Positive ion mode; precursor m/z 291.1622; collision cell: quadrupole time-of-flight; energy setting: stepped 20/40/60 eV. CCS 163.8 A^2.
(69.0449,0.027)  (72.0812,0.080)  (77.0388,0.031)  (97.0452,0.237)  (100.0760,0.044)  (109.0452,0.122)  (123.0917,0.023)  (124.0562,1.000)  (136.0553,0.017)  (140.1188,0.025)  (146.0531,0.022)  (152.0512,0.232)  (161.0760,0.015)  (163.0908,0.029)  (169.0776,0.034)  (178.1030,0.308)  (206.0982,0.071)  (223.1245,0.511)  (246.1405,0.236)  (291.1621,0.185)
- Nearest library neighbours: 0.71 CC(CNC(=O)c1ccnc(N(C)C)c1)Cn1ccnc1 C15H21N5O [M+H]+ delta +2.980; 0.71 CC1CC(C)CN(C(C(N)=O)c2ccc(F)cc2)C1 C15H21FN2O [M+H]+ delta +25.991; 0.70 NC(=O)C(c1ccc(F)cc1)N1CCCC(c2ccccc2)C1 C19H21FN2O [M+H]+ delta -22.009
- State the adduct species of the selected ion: [M+H]+
- Formula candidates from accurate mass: C17H23ClN2 (-0.2 ppm), C15H19FN4O (+2.2 ppm), C14H24ClFN2O (-4.1 ppm), C15H22N4S (-5.5 ppm); 17 CHNOPSFCl formulas within 10 ppm
- Molecular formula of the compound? C15H19FN4O
- Annotated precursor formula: C15H20FN4O+
- Name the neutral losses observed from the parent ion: CH3NO (formamide (or NH3 + CO)) to 246.1405
- Key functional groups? amide, secondary amine, benzene ring, pyrazole, aryl fluoride
- Give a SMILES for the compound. CC(NC(C(N)=O)c1ccc(F)cc1)C(C)n1cccn1
